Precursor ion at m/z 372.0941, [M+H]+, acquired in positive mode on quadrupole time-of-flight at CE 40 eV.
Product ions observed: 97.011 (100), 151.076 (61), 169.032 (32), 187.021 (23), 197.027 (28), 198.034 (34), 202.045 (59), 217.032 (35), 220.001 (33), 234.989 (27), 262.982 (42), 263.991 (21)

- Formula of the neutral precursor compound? C16H21NO5S2
- Best-matching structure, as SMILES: COCCN(Cc1cccs1)S(=O)(=O)c1ccc(OC)c(OC)c1
